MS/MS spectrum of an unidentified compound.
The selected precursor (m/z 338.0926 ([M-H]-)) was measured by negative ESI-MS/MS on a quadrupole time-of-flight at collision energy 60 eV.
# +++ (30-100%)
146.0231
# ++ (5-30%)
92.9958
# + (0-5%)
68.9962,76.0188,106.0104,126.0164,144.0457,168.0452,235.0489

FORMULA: C16H13F4N3O
SMILES: O=C(Nc1ccc2c(c1F)CCNC2)c1cccnc1C(F)(F)F
NAME: N-(5-fluoro-1,2,3,4-tetrahydroisoquinolin-6-yl)-2-(trifluoromethyl)pyridine-3-carboxamide
